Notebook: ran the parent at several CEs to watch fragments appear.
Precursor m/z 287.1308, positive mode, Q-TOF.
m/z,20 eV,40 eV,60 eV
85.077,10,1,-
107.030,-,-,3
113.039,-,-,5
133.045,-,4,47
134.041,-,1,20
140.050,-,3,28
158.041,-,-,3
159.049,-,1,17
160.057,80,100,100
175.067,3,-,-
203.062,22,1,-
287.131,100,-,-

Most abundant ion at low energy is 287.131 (C15H16FN4O+); at high energy it is 160.057 (C10H7FN+).
Adduct	[M+H]+
Fragments	160.057 C10H7FN+, 159.049 C10H6FN+, 85.077 C4H9N2+
Formula	C15H15FN4O
Smiles	C(CC)c1nnc(NCc2cc(F)cc3cccnc23)o1
